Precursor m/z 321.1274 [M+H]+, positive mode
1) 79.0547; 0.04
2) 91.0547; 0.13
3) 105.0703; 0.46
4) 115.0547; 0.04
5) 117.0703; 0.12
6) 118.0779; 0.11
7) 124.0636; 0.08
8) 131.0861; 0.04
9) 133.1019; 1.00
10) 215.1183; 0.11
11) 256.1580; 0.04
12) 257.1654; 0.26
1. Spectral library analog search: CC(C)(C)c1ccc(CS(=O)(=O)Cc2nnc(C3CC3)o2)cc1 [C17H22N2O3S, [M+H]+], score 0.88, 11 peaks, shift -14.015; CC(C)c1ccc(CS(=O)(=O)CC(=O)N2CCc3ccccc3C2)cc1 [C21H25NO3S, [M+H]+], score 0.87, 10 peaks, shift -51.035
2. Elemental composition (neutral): C16H20N2O3S
3. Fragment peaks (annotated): 133.1019 C10H13+, 105.0703 C8H9+, 91.0547 C7H7+
4. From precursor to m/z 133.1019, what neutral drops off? C6H8N2O3S
5. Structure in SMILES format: CC(C)c1ccc(CS(=O)(=O)Cc2nnc(C3CC3)o2)cc1
6. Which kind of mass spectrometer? Bruker timsTOF Pro 2
7. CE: 20/40/60 eV combined
8. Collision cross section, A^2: 171.1
